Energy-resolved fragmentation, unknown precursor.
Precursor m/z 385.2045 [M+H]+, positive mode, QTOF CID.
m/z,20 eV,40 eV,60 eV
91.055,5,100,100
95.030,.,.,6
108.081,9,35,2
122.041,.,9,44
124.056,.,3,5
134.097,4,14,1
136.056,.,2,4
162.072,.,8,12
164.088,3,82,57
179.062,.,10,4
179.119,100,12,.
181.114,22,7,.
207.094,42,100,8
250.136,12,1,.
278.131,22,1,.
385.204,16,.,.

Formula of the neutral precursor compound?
C21H25FN4O2
Annotated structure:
CC(NC(=O)NC1CCN(c2ccccc2F)C1)C(=O)NCc1ccccc1
